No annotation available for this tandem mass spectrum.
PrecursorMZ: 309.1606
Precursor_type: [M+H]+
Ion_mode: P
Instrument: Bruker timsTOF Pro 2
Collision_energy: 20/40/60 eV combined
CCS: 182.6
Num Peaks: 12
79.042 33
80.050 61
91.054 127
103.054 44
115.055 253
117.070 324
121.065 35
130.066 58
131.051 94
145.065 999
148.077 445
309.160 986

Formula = C19H20N2O2
Smiles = O=C(NC1CCOC1c1cccnc1)c1ccc2c(c1)CCC2
Name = N-[(2R,3S)-2-(pyridin-3-yl)oxolan-3-yl]-2,3-dihydro-1H-indene-5-carboxamide
